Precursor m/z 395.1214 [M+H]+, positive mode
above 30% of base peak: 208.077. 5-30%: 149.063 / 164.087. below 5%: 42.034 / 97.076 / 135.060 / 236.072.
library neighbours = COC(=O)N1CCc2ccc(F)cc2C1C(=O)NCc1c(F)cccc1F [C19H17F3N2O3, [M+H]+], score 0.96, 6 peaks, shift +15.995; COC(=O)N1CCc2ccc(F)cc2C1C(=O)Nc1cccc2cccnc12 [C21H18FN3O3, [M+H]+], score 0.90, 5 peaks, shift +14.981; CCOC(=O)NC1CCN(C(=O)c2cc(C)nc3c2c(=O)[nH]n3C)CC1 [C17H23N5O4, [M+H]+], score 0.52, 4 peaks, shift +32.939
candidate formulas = C19H17F3N2O4 (+0.2 ppm), C22H16F2N2O3 (+3.1 ppm), C16H18N4O8 (+4.2 ppm); 96 CHNOPSFCl formulas within 5 ppm
formula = C19H17F3N2O4
fragments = 208.077 C11H11FNO2+; 164.087 C10H11FN+; 149.063 C9H8FN+
smiles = COC(=O)N1CCc2ccc(F)cc2C1C(=O)Nc1cccc(OC(F)F)c1
instrument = Orbitrap ID-X
collision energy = stepped or merged NCE 15/20/60
